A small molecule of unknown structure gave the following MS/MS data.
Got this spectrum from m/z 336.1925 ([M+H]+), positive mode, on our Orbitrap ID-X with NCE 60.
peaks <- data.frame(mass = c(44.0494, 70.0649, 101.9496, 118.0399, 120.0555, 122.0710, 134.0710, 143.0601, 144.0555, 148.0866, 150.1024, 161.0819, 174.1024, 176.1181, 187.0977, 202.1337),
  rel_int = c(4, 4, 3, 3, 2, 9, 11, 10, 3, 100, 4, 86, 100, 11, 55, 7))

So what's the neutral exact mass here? 335.1858. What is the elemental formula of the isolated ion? C18H22N7+. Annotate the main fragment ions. 187.0977 C10H11N4+, 174.1024 C10H12N3+, 161.0819 C8H9N4+, 148.0866 C8H10N3+, 134.0710 C7H8N3+. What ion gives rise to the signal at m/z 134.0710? C7H8N3+. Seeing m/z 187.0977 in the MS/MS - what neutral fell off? C8H11N3. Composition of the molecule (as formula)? C18H21N7. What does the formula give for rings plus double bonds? 12. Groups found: aniline nitrogen; piperazine; pyrimidine. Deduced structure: c1nc(C2CCC2)cc(N2CCN(c3ncnc4cc[nH]c34)CC2)n1.
